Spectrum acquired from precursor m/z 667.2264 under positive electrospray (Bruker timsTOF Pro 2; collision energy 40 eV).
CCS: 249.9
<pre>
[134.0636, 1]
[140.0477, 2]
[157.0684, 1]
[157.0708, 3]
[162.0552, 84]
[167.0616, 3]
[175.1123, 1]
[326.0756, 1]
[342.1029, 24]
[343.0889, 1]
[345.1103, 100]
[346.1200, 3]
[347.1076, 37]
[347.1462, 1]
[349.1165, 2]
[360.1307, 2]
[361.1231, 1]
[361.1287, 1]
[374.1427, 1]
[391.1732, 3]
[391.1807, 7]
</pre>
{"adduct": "[2M+Na]+", "formula": "C15H19ClN4O2", "fragments": "167.0616 C10H12Cl+", "smiles": "CCCC(NC(=O)Cn1ncn(C)c1=O)c1ccc(Cl)cc1"}
